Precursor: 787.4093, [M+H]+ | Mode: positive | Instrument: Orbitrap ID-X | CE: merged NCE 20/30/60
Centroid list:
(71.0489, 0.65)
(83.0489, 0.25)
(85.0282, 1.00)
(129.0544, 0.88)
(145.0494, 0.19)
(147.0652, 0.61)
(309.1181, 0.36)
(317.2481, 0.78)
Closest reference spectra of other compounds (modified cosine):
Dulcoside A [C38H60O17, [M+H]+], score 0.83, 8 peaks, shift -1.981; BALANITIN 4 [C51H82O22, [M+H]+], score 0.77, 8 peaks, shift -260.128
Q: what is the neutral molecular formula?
C39H62O16
Q: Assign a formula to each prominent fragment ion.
317.2481 C21H33O2+; 147.0652 C6H11O4+; 129.0544 C6H9O3+; 85.0282 C4H5O2+; 71.0489 C4H7O+
Structure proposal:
CC(=O)C1=CCC2C3CCC4CC(OC5OC(CO)C(OC6OC(C)C(O)C(O)C6O)C(O)C5OC5OC(CO)C(O)C(O)C5O)CCC4(C)C3CCC12C
